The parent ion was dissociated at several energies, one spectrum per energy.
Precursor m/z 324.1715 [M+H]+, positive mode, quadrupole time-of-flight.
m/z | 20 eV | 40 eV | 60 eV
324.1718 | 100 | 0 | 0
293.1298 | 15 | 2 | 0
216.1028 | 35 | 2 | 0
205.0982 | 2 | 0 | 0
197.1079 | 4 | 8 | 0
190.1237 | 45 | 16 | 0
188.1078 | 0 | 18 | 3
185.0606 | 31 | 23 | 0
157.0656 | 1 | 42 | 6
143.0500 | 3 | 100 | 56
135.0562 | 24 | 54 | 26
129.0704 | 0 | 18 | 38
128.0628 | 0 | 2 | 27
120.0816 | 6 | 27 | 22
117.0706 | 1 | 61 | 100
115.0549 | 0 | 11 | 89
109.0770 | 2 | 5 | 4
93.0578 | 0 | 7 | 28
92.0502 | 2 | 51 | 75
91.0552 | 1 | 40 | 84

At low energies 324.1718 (C19H22N3O2+) dominates the spectrum; 117.0706 (C9H9+) does so at high energies.
Formula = C19H21N3O2
Smiles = c1ccc(C2C(C(=O)NCc3cccnc3)CCC(=O)N2C)cc1
